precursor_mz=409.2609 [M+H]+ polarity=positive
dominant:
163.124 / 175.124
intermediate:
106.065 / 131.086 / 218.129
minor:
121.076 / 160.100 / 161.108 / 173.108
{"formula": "C24H32N4O2", "fragments": "218.129 C12H16N3O+; 175.124 C11H15N2+; 163.124 C10H15N2+; 131.086 C10H11+; 106.065 C7H8N+", "smiles": "Cc1ccc(CNC(=O)N2CCOC(CCc3ccccc3)C2)c(N2CCCC2)n1", "instrument": "Bruker timsTOF Pro 2", "collision_energy": "40 eV", "ccs": "201.1"}
